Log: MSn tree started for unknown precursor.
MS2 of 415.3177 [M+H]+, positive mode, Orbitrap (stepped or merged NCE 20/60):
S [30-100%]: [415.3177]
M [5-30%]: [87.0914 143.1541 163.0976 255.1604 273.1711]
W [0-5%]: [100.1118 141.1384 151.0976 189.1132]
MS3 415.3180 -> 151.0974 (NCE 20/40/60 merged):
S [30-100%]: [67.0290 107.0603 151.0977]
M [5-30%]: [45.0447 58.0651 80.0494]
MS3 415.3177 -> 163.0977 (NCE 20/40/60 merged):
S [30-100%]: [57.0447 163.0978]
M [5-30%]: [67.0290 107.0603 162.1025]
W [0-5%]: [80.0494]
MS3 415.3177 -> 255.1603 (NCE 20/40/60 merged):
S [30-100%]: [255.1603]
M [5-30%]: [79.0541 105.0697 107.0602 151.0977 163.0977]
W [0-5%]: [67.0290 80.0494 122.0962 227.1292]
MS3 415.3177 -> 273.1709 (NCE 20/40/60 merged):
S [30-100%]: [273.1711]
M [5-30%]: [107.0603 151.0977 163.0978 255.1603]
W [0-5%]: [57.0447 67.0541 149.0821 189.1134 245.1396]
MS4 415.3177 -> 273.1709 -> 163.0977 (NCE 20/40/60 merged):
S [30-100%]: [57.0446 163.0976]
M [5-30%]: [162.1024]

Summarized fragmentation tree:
C23H39N6O+ -(C16H28N2O)-> C7H11N4+
C23H39N6O+ -(C15H28N2O)-> C8H11N4+
C23H39N6O+ -(C8H20N2O)-> C15H19N4+
C23H39N6O+ -(C8H18N2)-> C15H21N4O+ -(C7H10O)-> C8H11N4+
Provide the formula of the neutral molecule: C23H38N6O
SMILES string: CC(C)CN1CCN(C(=O)CCC2CCN(c3cc(NC4CC4)ncn3)CC2)CC1
